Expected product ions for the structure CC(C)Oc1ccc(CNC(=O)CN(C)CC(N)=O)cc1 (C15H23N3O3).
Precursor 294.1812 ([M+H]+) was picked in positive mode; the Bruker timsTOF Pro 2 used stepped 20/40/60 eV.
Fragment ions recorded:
77.039 | 7 C6H5+
101.071 | 2 C4H9N2O+
107.050 | 100 C7H7O+
149.097 | 19 C10H13O+
CCS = 181.9
